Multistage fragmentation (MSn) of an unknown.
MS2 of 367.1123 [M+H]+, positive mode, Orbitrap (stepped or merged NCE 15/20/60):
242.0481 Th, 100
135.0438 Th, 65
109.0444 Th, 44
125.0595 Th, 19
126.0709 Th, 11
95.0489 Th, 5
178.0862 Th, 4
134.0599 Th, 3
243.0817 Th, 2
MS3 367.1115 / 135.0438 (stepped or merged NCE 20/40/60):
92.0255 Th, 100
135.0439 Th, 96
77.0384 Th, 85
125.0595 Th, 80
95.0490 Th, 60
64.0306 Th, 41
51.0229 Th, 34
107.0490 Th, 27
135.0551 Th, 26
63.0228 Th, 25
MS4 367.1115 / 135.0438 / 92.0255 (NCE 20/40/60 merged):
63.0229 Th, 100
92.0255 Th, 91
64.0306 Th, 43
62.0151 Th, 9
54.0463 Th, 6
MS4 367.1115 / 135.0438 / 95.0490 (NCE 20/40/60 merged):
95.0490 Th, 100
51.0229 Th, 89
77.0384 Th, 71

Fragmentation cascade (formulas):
C17H20FN2O4S+, minus C9H13FN2O2S gives C8H7O2+, minus C2H3O gives C6H4O+
C17H20FN2O4S+, minus C9H13FN2O2S gives C8H7O2+, minus C2O gives C6H7O+
Molecular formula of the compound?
C17H19FN2O4S
Candidate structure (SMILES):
COc1cccc(C(=O)NCCS(=O)(=O)NCc2ccc(F)cc2)c1
